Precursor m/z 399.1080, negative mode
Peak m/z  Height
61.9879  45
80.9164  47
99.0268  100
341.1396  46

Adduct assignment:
[M+Cl]-
So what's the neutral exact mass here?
364.1392
Q: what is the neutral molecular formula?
C17H24N4OS2
Fragment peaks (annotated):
99.0268 C5H7S-
Any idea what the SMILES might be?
CCCc1nnsc1C(=O)NCCN1CCC(c2cccs2)CC1
Which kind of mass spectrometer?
Orbitrap ID-X
CE:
NCE 20
